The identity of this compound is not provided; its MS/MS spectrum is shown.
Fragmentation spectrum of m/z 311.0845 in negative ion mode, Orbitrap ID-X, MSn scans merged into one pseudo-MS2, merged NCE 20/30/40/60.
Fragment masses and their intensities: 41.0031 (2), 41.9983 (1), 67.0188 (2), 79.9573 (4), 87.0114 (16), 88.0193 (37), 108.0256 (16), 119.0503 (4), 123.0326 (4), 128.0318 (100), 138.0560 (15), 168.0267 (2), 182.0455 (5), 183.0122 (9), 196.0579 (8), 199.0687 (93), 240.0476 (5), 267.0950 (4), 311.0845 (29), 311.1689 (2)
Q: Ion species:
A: [M-H]-
Q: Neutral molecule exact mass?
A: 312.0922
Q: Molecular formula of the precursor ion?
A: C14H13F2N2O4-
Q: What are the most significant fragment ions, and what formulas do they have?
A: 199.0687 C9H9F2N2O-; 128.0318 C6H4F2N-; 108.0256 C6H3FN-; 88.0193 C6H2N-; 87.0114 C6HN-
Q: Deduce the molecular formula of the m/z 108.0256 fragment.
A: C6H3FN-
Q: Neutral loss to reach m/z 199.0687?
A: C5H4O3
Q: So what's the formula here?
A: C14H14F2N2O4
Q: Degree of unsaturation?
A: 8
Q: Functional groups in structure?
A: carboxylic acid; amide; benzene ring; aryl fluoride
Q: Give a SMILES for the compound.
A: CN(CC(=O)Nc1cc(F)cc(F)c1)C(=O)C1CC1C(=O)O
